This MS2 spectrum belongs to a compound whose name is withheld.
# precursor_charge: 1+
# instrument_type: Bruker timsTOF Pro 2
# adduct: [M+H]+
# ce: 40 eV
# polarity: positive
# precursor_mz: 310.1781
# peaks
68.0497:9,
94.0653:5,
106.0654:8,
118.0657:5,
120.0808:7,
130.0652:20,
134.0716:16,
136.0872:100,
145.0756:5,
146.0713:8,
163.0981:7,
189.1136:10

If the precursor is [M+H]+, then M = 310.1781 - 1.0073 = 309.1708 Da.
10 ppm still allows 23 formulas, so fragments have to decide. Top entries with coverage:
C16H19N7 +2.0 ppm, 100%
C15H24ClN5 -3.9 ppm, 100%
C15H23N3O4 +6.4 ppm, 100%
C13H23N7S -8.9 ppm, 100%
Tied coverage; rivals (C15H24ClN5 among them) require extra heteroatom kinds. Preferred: C16H19N7, +2.0 ppm, RDBE 11.
Can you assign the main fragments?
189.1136 C10H13N4+, loss of C6H7N3
163.0981 C8H11N4+, loss of C8H9N3
146.0713 C8H8N3+, loss of C8H12N4
136.0872 C7H10N3+, loss of C9H10N4
134.0716 C7H8N3+, loss of C9H12N4
68.0497 C4H6N+, loss of C12H14N6
The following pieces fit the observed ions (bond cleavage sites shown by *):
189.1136 *C(*)NCc1cn(-c2ccccc2)nn1
163.0981 *CNC1CCc2nc(C)nn2C1
146.0713 *c1cn(-c2ccccc2)nn1
136.0872 *C1CCc2nc(C)nn2C1
Structure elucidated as Cc1nc2n(n1)CC(NCc1cn(-c3ccccc3)nn1)CC2; its formula is C16H19N7.
